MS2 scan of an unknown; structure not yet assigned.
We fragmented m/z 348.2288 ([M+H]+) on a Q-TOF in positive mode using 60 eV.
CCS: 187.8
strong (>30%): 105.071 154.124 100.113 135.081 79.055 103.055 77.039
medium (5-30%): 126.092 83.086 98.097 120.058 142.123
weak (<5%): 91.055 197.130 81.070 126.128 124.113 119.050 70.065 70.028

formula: C19H29N3O3
smiles: COc1ccccc1C(C)NC(=O)NCCC(=O)N1CCCCCC1
name: 1-[3-(azepan-1-yl)-3-oxopropyl]-3-[1-(2-methoxyphenyl)ethyl]urea
